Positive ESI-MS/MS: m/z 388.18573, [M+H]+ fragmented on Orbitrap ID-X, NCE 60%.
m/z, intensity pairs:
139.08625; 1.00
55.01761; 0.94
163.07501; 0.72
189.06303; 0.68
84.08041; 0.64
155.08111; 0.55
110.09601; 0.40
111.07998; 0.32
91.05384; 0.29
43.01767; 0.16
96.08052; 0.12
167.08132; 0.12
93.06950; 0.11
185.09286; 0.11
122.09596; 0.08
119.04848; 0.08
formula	C20H25N3O5
smiles	O=C(CCN1C(=O)NC2(CCCC2)C1=O)NCCc1ccc2c(c1)OCCO2
